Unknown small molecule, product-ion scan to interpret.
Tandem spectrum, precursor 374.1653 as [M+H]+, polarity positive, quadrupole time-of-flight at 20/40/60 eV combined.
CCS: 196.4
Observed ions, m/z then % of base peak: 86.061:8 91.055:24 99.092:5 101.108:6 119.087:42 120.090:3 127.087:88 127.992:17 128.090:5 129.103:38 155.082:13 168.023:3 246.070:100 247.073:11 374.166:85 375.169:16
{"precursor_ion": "C18H24N5O2S+", "formula": "C18H23N5O2S", "groups": "lactam, urea, benzene ring, piperazine", "smiles": "CN1CCN(C(=O)Nc2nnc(C(C)(C)c3ccccc3)s2)C(C)C1=O", "name": "2,4-dimethyl-3-oxo-N-[5-(2-phenylpropan-2-yl)-1,3,4-thiadiazol-2-yl]piperazine-1-carboxamide"}
